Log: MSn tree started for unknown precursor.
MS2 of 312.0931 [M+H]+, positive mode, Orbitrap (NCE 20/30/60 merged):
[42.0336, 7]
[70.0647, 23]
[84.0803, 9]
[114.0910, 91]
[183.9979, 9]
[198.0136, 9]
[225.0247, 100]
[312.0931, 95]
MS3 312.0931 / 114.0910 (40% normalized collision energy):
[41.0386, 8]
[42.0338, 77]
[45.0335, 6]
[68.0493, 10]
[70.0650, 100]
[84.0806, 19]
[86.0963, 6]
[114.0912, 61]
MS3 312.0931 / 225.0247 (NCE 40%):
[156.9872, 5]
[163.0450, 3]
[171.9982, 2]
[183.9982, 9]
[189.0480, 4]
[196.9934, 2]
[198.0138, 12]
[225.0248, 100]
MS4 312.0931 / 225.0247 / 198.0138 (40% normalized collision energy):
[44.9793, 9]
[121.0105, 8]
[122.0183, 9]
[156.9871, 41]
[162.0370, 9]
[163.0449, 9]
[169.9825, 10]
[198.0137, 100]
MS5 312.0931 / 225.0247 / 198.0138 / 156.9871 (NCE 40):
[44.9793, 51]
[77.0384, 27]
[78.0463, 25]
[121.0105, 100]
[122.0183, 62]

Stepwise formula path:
C14H19ClN3OS+, minus C8H7ClN2S gives C6H12NO+
C14H19ClN3OS+, minus C4H9NO gives C10H10ClN2S+, minus CHN gives C9H9ClNS+, minus C2H3N gives C7H6ClS+
FORMULA: C14H18ClN3OS
SMILES: Cc1cc(Cl)cc2sc(NCCN3CCOCC3)nc12
